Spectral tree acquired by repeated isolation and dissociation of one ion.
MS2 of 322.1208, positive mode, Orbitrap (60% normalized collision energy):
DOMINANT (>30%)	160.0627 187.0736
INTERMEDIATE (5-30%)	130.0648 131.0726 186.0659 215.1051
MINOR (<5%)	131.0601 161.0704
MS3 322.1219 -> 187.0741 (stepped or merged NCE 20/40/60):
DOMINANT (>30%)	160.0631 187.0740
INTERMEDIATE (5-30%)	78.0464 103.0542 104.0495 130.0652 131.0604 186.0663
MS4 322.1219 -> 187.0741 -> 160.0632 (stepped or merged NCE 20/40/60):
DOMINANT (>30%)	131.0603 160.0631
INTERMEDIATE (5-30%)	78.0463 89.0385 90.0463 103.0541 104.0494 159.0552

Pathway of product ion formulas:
C15H20N3O3S+ -(C5H11O2S)-> C10H9N3O+ -(CHN)-> C9H8N2O+
{"adduct": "[M+H]+", "formula": "C15H19N3O3S", "smiles": "CCCS(=O)(=O)Nc1cccc(-c2ccc(OCC)nn2)c1"}
